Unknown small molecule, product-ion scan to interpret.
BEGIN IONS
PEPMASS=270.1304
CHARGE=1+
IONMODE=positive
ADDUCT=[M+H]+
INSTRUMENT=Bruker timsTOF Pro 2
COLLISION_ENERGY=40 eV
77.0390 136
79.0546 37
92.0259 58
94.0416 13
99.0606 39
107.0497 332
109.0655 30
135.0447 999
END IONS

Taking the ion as [M+H]+, the neutral mass is 270.1304 - 1.0073 = 269.1231 Da.
Elemental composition C14H17F2NO2 (+1.4 ppm, RDBE 6), picked from 17 formulas within 10 ppm.
Assign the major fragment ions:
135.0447 C8H7O2+, loss of C6H11F2N; methylenedioxybenzyl or methoxybenzoyl
99.0606 C6H8F+, loss of C8H10FNO2
92.0259 C6H4O+, loss of C8H14F2NO
79.0546 C6H7+, loss of C8H11F2NO2
77.0390 C6H5+, loss of C8H13F2NO2; phenyl
Annotated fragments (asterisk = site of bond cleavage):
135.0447 *C(=O)c1cccc(OC)c1
92.0259 *Oc1cccc(*)c1
79.0546 *c1cccc(*)c1
77.0390 *c1cccc(*)c1
The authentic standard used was N-[(2,2-difluorocyclopentyl)methyl]-3-methoxybenzamide, C14H17F2NO2, SMILES COc1cccc(C(=O)NCC2CCCC2(F)F)c1.
